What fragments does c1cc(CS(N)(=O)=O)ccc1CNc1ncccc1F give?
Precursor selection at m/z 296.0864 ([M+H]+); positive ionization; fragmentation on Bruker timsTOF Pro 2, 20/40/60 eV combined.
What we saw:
ms2 = [(77.039,0.049),(78.046,0.155),(91.054,0.130),(96.025,0.057),(103.054,0.199),(104.062,1.000),(113.051,0.066),(119.049,0.095),(125.051,0.087),(184.043,0.426),(215.099,0.402),(296.087,0.496)]
